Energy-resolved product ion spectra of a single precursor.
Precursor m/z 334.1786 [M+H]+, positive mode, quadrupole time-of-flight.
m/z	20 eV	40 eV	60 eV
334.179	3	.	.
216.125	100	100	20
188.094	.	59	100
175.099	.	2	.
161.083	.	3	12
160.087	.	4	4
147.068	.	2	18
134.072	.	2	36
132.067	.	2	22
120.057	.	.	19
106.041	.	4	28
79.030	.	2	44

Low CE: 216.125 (C11H14N5+) most intense. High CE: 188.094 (C9H10N5+) most intense.
Exercise: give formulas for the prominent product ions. 216.125 C11H14N5+; 188.094 C9H10N5+; 161.083 C8H9N4+; 147.068 C7H7N4+; 134.072 C7H8N3+; 132.067 C8H8N2+; 120.057 C6H6N3+; 106.041 C5H4N3+. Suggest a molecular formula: C18H19N7. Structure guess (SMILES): n1nc(NCCCn2cnc3ccccc32)ccc1-n1ccc(C)n1.
